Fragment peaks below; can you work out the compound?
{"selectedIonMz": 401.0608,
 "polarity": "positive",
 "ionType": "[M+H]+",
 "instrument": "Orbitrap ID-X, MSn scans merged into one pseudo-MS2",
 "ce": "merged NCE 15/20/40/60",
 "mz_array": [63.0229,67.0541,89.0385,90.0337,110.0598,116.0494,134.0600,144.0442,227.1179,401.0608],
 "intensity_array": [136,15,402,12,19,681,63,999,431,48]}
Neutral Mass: 400.0535
Precursor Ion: C18H18BrN4O2+
Fragments: 227.1179 C14H15N2O+; 144.0442 C9H6NO+; 134.0600 C8H8NO+; 116.0494 C8H6N+; 63.0229 C5H3+
Formula: C18H17BrN4O2
Rdbe: 12
Groups: amide; pyridine; piperidine; pyrimidine; aryl bromide
Smiles: C1CCC(Oc2ncc(Br)cn2)CN1C(=O)c1cc2ccccn2c1
